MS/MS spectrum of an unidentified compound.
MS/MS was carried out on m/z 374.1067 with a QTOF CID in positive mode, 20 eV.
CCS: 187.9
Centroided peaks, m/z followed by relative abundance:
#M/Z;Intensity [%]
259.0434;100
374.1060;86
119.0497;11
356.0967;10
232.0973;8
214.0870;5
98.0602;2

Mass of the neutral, [M+H]+ basis: 374.1067 - 1.0073 = 373.0994 Da
We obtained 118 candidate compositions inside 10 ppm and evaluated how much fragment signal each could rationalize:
C20H15N5OS -0.8 ppm, 100%
C12H19N7O3S2 +0.9 ppm, 100%
C19H19NO5S +2.8 ppm, 100%
C11H15N7O8 +3.3 ppm, 100%
C11H15N7O8 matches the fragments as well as C19H19NO5S; still, the formula is C19H19NO5S (+2.8 ppm, RDBE 11).
Consistent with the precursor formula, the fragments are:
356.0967 C19H18NO4S+, loss of water (H2O)
259.0434 C14H11O3S+, loss of C5H9NO2
232.0973 C13H14NO3+, loss of C6H6O2S
214.0870 C13H12NO2+, loss of C6H8O3S
119.0497 C8H7O+, loss of C11H13NO4S
Substructures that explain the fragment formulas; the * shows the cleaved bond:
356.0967 *C(=O)C1CCN(C(=O)c2cccc(CS(=O)(=O)c3ccccc3)c2)C1
259.0434 *C(=O)c1cccc(CS(=O)(=O)c2ccccc2)c1
232.0973 *Cc1cccc(C(=O)N2CCC(C(=O)O)C2)c1
214.0870 *Cc1cccc(C(=O)N2CCC(C(*)=O)C2)c1
Structure: O=C(O)C1CCN(C(=O)c2cccc(CS(=O)(=O)c3ccccc3)c2)C1 (C19H19NO5S).
